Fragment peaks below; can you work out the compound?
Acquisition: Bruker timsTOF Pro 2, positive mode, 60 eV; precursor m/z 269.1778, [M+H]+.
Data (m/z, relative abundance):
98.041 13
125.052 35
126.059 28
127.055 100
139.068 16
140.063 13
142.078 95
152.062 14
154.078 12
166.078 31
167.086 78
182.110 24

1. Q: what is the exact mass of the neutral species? 268.1699
2. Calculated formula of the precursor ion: C13H22FN4O+
3. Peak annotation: 182.110 C9H13FN3+, 166.078 C8H9FN3+, 152.062 C7H7FN3+, 142.078 C6H9FN3+, 140.063 C6H7FN3+, 139.068 C7H8FN2+, 126.059 C6H7FN2+, 125.052 C6H6FN2+
4. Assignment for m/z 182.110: C9H13FN3+
5. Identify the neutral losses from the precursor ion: C4H9NO (morpholine) to 182.110
6. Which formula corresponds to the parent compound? C13H21FN4O
7. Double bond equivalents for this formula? 5
8. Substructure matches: tertiary amine, aniline nitrogen, morpholine, pyrimidine, aryl fluoride
9. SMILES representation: CCc1ncnc(NC(C)CN2CCOCC2)c1F
